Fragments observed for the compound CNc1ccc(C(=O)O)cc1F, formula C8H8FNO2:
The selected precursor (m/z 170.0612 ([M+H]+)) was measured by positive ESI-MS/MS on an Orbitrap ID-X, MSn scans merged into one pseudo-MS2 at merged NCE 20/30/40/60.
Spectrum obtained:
m=57.0135;h=6|m=63.0229;h=17|m=77.0386;h=3 "C6H5+"|m=80.0494;h=2|m=83.0291;h=14|m=84.0370;h=5|m=90.0338;h=16 "C6H4N+"|m=95.0493;h=4 "C6H7O+"|m=97.0448;h=3 "C6H6F+"|m=108.0444;h=8 "C6H6NO+"|m=109.0147;h=3|m=110.0400;h=25 "C6H5FN+"|m=111.0479;h=19 "C6H6FN+"|m=124.0558;h=4 "C7H7FN+"|m=126.0712;h=12 "C7H9FN+"|m=128.0506;h=8 "C6H7FNO+"|m=138.0350;h=100 "C7H5FNO+"|m=152.0506;h=17 "C8H7FNO+"|m=155.0377;h=89 "C7H6FNO2+"|m=170.0612;h=36 "C8H9FNO2+"
